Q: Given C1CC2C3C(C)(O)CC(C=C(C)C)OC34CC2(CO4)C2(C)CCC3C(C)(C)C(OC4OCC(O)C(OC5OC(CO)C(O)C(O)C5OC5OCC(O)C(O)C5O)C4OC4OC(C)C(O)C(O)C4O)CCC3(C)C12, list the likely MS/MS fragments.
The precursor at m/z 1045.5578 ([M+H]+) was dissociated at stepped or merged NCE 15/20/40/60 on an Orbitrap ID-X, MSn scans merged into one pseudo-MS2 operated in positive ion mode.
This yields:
above 30% of base peak: 279.108, 455.351
5-30%: 69.033, 71.049, 81.070, 83.049, 85.028, 97.028, 107.085, 111.044, 115.039, 119.085, 123.117, 129.054, 147.065, 225.076, 243.086, 309.118, 391.284, 437.341
